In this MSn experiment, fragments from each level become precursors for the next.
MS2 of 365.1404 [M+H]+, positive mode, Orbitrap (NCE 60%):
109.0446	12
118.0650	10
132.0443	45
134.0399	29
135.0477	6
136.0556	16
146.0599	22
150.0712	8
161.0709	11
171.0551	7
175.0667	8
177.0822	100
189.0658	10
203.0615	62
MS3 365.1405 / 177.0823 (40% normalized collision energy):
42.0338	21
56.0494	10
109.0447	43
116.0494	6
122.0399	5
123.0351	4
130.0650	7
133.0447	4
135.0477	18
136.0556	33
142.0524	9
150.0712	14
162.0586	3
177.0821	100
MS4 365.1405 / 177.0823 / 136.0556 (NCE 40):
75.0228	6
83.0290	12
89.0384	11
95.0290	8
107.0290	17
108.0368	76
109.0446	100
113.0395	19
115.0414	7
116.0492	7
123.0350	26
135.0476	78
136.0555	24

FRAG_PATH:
C20H18FN4O2+, minus C10H8N2O2 gives C10H10FN2+, minus C2H3N gives C8H7FN+
Provide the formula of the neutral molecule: C20H17FN4O2. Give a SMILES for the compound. Cn1nc(-c2ccc(F)cc2)cc1C(=O)Nc1ccc2c(c1)C(=O)NCC2.
